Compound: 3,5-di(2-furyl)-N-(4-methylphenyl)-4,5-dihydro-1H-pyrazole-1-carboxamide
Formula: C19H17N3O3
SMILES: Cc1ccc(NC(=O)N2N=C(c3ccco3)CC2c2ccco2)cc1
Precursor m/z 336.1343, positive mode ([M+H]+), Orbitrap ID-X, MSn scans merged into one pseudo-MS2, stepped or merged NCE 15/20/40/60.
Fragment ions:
m/z: 53.039; Int: 25 | m/z: 67.042; Int: 10 | m/z: 79.042; Int: 4 | m/z: 80.049; Int: 64 | m/z: 81.045; Int: 5
m/z: 107.060; Int: 59 | m/z: 121.028; Int: 2 | m/z: 122.023; Int: 4 | m/z: 130.065; Int: 7 | m/z: 135.055; Int: 100
m/z: 336.134; Int: 7
